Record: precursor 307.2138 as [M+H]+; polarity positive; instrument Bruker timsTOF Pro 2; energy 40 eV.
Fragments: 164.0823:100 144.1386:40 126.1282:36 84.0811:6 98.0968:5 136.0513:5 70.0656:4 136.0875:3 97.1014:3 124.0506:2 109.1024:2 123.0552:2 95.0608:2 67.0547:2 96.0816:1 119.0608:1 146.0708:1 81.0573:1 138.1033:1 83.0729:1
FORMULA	C16H26N4O2
SMILES	CCCC1(CO)CCN(C(=O)Nc2cc(C3CC3)n(C)n2)C1
